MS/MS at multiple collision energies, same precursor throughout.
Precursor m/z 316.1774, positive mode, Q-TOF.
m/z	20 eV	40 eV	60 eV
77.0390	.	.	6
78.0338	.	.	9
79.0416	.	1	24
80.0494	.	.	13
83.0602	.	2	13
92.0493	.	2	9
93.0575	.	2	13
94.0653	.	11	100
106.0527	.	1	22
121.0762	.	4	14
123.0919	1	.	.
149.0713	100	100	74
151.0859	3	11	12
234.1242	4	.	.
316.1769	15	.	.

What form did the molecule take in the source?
[M+H]+
What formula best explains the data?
C16H21N5O2
Resolved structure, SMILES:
c1cc(C(=O)NC2CCOC2c2ccnn2C)cnc1N(C)C
